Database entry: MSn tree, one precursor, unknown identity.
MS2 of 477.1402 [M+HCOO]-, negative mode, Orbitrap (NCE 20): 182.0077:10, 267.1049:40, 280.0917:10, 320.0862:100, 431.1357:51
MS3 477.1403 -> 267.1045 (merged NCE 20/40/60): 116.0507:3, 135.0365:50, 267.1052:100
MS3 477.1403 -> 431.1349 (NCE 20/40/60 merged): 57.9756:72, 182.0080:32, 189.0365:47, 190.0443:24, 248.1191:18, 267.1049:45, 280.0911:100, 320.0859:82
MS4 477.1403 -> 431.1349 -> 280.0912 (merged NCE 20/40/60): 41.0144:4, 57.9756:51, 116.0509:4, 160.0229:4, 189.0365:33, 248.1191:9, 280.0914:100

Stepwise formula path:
C25H22FN4O3S- -(CH2O2)-> C24H20FN4OS- -(C8H6FNO)-> C16H14N3S-
- Give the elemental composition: C24H21FN4OS
- Molecular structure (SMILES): O=C(CSc1nnc(Cc2ccccc2)n1Cc1ccccc1)Nc1ccc(F)cc1
